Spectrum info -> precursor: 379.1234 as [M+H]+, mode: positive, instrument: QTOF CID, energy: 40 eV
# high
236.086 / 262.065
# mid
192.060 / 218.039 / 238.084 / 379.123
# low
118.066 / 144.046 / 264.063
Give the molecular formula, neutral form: C20H18N4O2S
Which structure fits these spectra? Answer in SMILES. O=C(Nc1ccc2nc(N3CCOCC3)sc2c1)c1cc2ccccc2[nH]1
